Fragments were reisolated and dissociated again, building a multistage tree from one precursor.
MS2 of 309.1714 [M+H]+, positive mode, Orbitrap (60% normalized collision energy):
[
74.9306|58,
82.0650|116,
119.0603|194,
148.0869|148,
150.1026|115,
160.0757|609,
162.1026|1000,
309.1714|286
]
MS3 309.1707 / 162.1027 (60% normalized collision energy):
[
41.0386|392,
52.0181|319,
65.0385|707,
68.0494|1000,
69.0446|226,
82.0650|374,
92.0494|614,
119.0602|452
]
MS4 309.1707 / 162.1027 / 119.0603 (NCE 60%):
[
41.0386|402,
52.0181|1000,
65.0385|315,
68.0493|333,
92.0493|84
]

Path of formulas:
C18H21N4O+, minus C9H9NO gives C9H12N3+, minus C2H5N gives C7H7N2+
1. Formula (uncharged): C18H20N4O
2. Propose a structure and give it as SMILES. O=c1cccc2n1CC1CC2CN(c2ccnc(C3CC3)n2)C1
